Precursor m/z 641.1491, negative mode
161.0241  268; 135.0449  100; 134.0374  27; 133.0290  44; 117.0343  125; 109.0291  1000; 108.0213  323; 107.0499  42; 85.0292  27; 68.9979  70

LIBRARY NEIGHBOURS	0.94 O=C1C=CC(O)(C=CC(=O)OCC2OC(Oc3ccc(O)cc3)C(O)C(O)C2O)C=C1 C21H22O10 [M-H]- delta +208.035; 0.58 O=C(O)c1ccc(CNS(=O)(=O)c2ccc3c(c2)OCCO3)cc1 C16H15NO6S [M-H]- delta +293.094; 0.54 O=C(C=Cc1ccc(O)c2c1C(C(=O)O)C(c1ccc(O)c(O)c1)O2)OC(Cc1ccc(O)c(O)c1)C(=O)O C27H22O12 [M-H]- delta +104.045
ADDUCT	[M+HCOO]-
FORMULA	C30H28O13
FRAGMENTS	161.0241 C9H5O3-, 109.0291 C6H5O2-, 108.0213 C6H4O2-
SMILES	OC1C(Oc2ccc(O)cc2)OC(COC(=O)C=CC2(O)C=CC(=O)C=C2)C(O)C1OC(=O)C=CC1(O)C=CC(=O)C=C1
INSTRUMENT	Orbitrap ID-X
COLLISION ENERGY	NCE 60
